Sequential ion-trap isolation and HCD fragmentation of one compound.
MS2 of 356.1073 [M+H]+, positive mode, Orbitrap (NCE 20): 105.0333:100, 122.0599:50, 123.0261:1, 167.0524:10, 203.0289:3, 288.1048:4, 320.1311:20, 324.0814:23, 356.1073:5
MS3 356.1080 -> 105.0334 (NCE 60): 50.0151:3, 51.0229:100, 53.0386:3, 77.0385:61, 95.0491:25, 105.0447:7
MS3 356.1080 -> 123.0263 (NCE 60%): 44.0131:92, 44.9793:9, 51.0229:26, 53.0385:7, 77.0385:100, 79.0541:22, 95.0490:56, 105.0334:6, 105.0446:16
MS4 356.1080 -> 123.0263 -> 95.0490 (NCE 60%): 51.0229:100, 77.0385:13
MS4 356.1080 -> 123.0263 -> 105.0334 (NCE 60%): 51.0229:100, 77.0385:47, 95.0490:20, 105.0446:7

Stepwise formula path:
C17H23ClNO3S+ -(C10H18ClNO2S)-> C7H5O+
C17H23ClNO3S+ -(C10H16ClNO3)-> C7H7S+
formula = C17H22ClNO3S
name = methyl 5-(4-benzamido-3-chlorothiolan-2-yl)pentanoate
smiles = COC(=O)CCCCC1SCC(NC(=O)c2ccccc2)C1Cl
